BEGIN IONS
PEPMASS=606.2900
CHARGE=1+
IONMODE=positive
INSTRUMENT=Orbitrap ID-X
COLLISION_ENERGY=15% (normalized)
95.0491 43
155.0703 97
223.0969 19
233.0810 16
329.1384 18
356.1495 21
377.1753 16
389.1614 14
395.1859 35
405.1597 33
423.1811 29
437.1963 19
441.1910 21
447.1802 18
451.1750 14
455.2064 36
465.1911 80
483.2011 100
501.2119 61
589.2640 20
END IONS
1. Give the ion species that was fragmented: [M+NH4]+
2. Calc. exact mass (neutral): 588.2571
3. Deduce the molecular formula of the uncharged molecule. C31H40O11
4. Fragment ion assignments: 501.2119 C27H33O9+; 483.2011 C27H31O8+; 465.1911 C27H29O7+; 455.2064 C26H31O7+; 423.1811 C25H27O6+; 395.1859 C24H27O5+; 155.0703 C8H11O3+; 95.0491 C6H7O+
5. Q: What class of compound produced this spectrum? Lipids and lipid-like molecules > Prenol lipids > Triterpenoids
6. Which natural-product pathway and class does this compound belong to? Terpenoids > Triterpenoids
7. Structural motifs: ester; lactone; ketone; alcohol; methoxy; furan; epoxide
8. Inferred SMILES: C1(C)(C)C(C(O)C(=O)OC)C2(C)C(=O)C(O)(C1OC(=O)C(C)C)C1OC13C1CC(=O)OC(c4ccoc4)C1(C)CCC23
